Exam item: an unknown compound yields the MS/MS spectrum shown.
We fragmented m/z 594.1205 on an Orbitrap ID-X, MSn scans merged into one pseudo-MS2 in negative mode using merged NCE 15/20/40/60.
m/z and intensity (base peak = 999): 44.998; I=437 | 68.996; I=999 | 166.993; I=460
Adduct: [M+HCOO]-
Formula: C24H21F6NO7
Smiles: O=C(OC(C(F)(F)F)C(F)(F)F)N1CCC(C(O)(c2ccc3c(c2)OCO3)c2ccc3c(c2)OCO3)CC1
Name: KML-29
